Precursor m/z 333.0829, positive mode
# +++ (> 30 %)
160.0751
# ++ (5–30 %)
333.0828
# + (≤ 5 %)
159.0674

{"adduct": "[M+H]+", "neutral_mass": "332.0743", "candidate_formulas": "C15H19ClFO3P (+3.6 ppm), C15H13FN4O2S (+3.9 ppm), C14H13ClN6O2 (-9.7 ppm), C15H16F3O3P (-9.9 ppm); 90 CHNOPSFCl formulas within 10 ppm", "formula": "C15H13FN4O2S", "smiles": "Cc1ccc(F)c(S(=O)(=O)Nc2cccnc2-n2cccn2)c1", "name": "2-fluoro-5-methyl-N-[2-(1H-pyrazol-1-yl)pyridin-3-yl]benzene-1-sulfonamide", "instrument": "Bruker timsTOF Pro 2", "collision_energy": "20 eV"}
